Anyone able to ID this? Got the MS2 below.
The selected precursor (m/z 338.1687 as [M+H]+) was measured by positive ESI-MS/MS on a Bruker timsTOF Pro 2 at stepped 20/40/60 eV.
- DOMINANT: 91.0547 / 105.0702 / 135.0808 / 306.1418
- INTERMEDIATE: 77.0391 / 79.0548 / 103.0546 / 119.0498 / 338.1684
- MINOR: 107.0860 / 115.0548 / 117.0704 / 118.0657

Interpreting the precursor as [M+H]+ gives M = 338.1687 - 1.0073, i.e. 337.1614 Da.
formula_candidates=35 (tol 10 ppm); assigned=C17H21F2N3O2; error=+3.7 ppm; rdbe=8
Fragment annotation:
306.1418 C16H18F2N3O+, loss of methanol (CH4O)
135.0808 C9H11O+, loss of C8H11F2N3O
105.0702 C8H9+, loss of C9H13F2N3O2
103.0546 C8H7+, loss of C9H15F2N3O2
91.0547 C7H7+, loss of C10H15F2N3O2; benzyl/tropylium
79.0548 C6H7+, loss of C11H15F2N3O2
77.0391 C6H5+, loss of C11H17F2N3O2; phenyl
Fragment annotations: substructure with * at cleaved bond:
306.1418 *Cc1ccc(CNc2nnc(C3CCC(F)(F)CC3)o2)cc1
135.0808 *Cc1ccc(COC)cc1
105.0702 *Cc1ccc(C*)cc1
103.0546 *Cc1ccc(C*)cc1
Hit: 5-(4,4-difluorocyclohexyl)-N-{[4-(methoxymethyl)phenyl]methyl}-1,3,4-oxadiazol-2-amine, C17H21F2N3O2, COCc1ccc(CNc2nnc(C3CCC(F)(F)CC3)o2)cc1
